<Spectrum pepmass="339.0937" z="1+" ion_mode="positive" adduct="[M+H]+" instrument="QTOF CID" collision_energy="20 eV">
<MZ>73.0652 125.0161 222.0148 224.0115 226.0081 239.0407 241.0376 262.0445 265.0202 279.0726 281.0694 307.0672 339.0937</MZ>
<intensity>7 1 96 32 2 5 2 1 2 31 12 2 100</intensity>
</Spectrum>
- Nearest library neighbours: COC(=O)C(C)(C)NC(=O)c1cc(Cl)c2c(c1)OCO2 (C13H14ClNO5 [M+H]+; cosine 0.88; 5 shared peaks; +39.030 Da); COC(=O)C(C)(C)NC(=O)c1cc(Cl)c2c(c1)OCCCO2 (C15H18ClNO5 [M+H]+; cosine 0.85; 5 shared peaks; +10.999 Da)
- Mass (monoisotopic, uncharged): 338.0856
- Candidate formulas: C16H19ClN2O2S (+2.5 ppm), C11H19N2O8P (-4.4 ppm), C18H20Cl2O2 (+7.1 ppm), C11H17ClF2N6S (-8.2 ppm), C10H18N4O7S (-9.5 ppm); 103 CHNOPSFCl formulas within 10 ppm
- Give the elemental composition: C16H19ClN2O2S
- Annotated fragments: 279.0726 C14H16ClN2S+, 239.0407 C11H12ClN2S+, 222.0148 C11H9ClNS+, 73.0652 C4H9O+
- Groups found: amide, methoxy, benzene ring, thiazole, aryl chloride
- Which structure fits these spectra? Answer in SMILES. COC(CC)C(=O)NCc1csc(Cc2ccc(Cl)cc2)n1
